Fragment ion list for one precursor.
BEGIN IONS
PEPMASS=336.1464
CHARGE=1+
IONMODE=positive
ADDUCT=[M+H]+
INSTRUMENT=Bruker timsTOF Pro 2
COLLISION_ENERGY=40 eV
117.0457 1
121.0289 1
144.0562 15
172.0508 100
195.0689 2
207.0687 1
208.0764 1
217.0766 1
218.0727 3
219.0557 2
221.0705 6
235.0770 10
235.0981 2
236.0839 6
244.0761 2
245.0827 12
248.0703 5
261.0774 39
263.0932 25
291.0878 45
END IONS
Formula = C18H17N5O2
Smiles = c1(NC(=O)c2cccc(-c3ncn[nH]3)c2)cccc(C(=O)N(C)C)c1
